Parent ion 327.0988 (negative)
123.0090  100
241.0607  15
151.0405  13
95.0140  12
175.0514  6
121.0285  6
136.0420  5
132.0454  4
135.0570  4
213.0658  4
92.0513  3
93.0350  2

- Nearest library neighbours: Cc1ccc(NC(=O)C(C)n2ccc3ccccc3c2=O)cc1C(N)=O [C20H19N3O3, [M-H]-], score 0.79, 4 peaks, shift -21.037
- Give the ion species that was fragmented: [M-H]-
- Mass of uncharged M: 328.1059
- What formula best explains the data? C17H16N2O5
- Peak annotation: 175.0514 C9H7N2O2-, 151.0405 C8H7O3-, 136.0420 C7H6NO2-, 135.0570 C7H7N2O-, 132.0454 C8H6NO-, 123.0090 C6H3O3-, 121.0285 C7H5O2-, 95.0140 C5H3O2-
- RDBE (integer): 11
- Suggested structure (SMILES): NC(=O)c1ccc(NC(=O)COc2ccc3c(c2)OCCO3)cc1
- Which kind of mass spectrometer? Bruker timsTOF Pro 2
- Collision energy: 40 eV
- Collision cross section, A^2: 185.4
